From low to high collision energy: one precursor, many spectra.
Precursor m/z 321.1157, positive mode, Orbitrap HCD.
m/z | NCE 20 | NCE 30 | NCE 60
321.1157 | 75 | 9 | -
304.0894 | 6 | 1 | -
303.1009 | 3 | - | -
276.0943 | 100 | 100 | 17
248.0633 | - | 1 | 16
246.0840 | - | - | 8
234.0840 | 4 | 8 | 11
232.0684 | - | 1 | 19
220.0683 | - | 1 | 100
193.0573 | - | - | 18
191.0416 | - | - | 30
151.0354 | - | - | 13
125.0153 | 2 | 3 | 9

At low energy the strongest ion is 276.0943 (C14H12F2N3O+), but at high energy 220.0683 (C11H8F2N3+) outgrows it.
Question: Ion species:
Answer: [M+H]+
Question: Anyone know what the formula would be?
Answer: C15H14F2N4O2
Question: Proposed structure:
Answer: NC(=O)C1CN(c2ccc(-c3c(F)cccc3F)nn2)CCO1
